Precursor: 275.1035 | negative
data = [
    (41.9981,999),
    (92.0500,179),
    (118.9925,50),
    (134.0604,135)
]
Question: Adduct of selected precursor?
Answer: [M-H]-
Question: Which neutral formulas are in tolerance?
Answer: C12H18F2N2OS (-0.1 ppm), C14H16N2O4 (-0.8 ppm), C14H22ClFS (-2.5 ppm), C9H16F4N2O3 (+3.9 ppm); 12 CHNOPSFCl formulas within 5 ppm
Question: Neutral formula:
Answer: C14H16N2O4
Question: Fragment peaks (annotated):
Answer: 92.0500 C6H6N-, 41.9981 CNO-
Question: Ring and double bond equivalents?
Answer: 8
Question: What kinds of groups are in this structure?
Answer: carboxylic acid, amide, benzene ring
Question: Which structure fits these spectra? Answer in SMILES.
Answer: CC(=O)Nc1ccc(C(=O)NCC2(C(=O)O)CC2)cc1
Question: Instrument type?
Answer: Orbitrap ID-X
Question: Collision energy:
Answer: NCE 60
